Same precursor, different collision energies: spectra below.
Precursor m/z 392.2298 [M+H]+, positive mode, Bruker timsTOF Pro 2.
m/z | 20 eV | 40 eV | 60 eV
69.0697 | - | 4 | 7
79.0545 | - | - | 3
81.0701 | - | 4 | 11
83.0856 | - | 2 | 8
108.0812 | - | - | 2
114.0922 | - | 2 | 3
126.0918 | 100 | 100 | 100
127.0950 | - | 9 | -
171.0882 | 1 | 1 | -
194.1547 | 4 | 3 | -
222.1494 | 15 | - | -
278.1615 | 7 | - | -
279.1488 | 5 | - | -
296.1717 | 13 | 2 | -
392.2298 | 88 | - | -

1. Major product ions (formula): 296.1717 C13H22N5O3+, 222.1494 C13H20NO2+, 126.0918 C7H12NO+, 81.0701 C6H9+
2. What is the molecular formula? C19H29N5O4
3. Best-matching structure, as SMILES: CC(C)(NC(=O)C1CCC(NC(=O)C2CCCC2)CC1)c1noc(C(N)=O)n1
